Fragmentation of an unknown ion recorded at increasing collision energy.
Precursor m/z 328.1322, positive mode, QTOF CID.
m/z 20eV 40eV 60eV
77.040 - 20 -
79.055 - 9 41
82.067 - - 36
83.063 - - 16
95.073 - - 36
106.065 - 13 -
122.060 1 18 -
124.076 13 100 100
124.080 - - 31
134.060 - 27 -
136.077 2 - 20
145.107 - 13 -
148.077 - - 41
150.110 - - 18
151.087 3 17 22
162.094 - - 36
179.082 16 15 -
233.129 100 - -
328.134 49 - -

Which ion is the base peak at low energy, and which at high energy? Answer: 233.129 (C13H17N2O2+) and 124.076 (C7H10NO+), respectively.
Adduct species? [M+H]+
Fragment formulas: 233.129 C13H17N2O2+; 179.082 C9H11N2O2+; 151.087 C8H11N2O+; 134.060 C8H8NO+; 124.076 C7H10NO+; 122.060 C7H8NO+; 106.065 C7H8N+; 95.073 C6H9N+
Molecular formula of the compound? C14H21N3O4S
Give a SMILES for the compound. CNS(=O)(=O)C1CCN(C(=O)c2noc3c2CCCC3)CC1
